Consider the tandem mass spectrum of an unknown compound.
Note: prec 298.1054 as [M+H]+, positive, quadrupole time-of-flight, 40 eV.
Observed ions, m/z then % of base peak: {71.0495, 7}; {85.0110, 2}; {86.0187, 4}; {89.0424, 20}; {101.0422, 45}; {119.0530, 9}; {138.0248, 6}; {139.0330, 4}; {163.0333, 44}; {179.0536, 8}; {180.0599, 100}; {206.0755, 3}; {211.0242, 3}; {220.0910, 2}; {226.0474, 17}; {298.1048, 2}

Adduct [M+H]+ -> M = 298.1054 - 1.0073 = 297.0981 Da
At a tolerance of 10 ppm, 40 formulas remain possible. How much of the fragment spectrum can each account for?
C13H19N3OS2 +3.9 ppm, 100%
C12H21ClFNO2S +5.3 ppm, 99%
C11H21FNO3PS +5.9 ppm, 99%
C15H20ClNOS +9.1 ppm, 100%
C14H20NO2PS +9.7 ppm, 100%
Candidate C13H19N3OS2 preferred (+3.9 ppm, RDBE 6); candidates such as C15H20ClNOS achieve the same coverage only with more heteroatom kinds.
Fragment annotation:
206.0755 C10H12N3S+, loss of C3H8OS
180.0599 C8H10N3S+, loss of C5H10OS
163.0333 C8H7N2S+, loss of C5H13NOS
119.0530 C5H11OS+, loss of C8H9N3S
101.0422 C5H9S+, loss of C8H11N3OS
89.0424 C4H9S+, loss of C9H11N3OS
86.0187 C4H6S+, loss of C9H14N3OS
71.0495 C4H7O+, loss of C9H13N3S2
Everything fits CSCC(CCO)Nc1nc(C)nc2scc(C)c12, a C13H19N3OS2 molecule.
